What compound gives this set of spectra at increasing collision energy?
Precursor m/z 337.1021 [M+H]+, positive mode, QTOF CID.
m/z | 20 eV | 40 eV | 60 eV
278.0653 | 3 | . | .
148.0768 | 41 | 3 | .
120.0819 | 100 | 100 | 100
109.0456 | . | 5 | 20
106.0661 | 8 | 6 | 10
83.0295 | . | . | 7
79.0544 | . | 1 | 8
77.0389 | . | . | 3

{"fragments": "109.0456 C7H6F+", "formula": "C16H17FN2O3S", "smiles": "CNC(=O)C(NS(=O)(=O)c1cc(F)ccc1C)c1ccccc1"}
